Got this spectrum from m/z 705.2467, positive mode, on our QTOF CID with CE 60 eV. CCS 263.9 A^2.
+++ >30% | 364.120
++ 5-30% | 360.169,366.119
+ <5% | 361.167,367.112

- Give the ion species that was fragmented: [2M+Na]+
- Chemical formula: C16H23NO5S
- Assign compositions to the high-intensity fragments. 364.120 C16H23NNaO5S+
- Rings/DBs: 6
